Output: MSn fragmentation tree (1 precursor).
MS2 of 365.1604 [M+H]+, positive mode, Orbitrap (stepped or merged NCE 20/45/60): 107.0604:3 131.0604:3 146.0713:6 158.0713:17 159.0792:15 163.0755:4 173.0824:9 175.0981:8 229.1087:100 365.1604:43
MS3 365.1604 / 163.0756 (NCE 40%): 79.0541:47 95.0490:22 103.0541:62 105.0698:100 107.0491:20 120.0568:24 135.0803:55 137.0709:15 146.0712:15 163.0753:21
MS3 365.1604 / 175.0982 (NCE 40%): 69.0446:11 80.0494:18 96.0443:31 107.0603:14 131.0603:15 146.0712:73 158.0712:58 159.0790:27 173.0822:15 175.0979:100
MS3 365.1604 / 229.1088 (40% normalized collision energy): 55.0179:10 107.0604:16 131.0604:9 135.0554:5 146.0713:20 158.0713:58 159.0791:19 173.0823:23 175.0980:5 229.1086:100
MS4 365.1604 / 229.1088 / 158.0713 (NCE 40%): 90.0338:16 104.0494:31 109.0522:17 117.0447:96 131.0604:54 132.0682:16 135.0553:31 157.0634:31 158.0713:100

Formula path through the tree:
C20H21N4O3+, minus C10H10N4O gives C10H11O2+
C20H21N4O3+, minus C11H10O3 gives C9H11N4+
C20H21N4O3+, minus C8H8O2 gives C12H13N4O+, minus C3H5NO gives C9H8N3+
Question: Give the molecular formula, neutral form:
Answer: C20H20N4O3
Question: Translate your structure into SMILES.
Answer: COc1ccc2c(c1)CC(C(=O)NCc1ccnc(-n3ccnc3)c1)CO2
